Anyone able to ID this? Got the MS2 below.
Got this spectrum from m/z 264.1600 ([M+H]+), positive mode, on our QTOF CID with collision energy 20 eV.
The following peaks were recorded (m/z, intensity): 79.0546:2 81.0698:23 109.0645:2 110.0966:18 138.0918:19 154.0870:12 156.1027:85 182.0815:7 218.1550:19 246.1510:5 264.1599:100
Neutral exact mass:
263.1521
Best-matching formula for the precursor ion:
C15H22NO3+
What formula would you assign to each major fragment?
246.1510 C15H20NO2+; 218.1550 C14H20NO+; 182.0815 C9H12NO3+; 156.1027 C8H14NO2+; 154.0870 C8H12NO2+; 138.0918 C8H12NO+; 110.0966 C7H12N+; 81.0698 C6H9+
Molecular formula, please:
C15H21NO3
Sum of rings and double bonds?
6
Can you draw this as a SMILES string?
O=C(O)C12CCCC1CN(C(=O)C1CC3CC3C1)C2
Name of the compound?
(3aRS,6aRS)-2-[(1R,3r,5S)-bicyclo[3.1.0]hexane-3-carbonyl]-octahydrocyclopenta[c]pyrrole-3a-carboxylic acid
